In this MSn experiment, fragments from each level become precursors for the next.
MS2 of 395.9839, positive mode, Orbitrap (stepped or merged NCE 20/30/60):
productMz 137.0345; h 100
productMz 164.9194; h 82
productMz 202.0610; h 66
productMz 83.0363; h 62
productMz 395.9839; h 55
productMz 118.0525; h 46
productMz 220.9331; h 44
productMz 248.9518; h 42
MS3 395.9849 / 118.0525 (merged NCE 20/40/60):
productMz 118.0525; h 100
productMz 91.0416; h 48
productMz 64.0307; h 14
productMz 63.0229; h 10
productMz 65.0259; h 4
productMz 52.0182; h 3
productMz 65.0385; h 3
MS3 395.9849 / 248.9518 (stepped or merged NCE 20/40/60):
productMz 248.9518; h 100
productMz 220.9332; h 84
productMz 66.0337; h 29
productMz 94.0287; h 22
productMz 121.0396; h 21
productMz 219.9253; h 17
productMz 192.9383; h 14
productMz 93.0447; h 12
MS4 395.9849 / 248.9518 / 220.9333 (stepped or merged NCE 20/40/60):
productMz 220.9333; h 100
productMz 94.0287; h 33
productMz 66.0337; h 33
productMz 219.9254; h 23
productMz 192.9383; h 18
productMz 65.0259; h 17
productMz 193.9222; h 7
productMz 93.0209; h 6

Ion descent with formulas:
C14H11IN3O3+, minus C8H5NO2 gives C6H6IN2O+, minus CH2N gives C5H4INO+
adduct	[M+H]+
formula	C14H10IN3O3
smiles	N#Cc1ccccc1OCC(=O)NN=Cc1ccc(I)o1
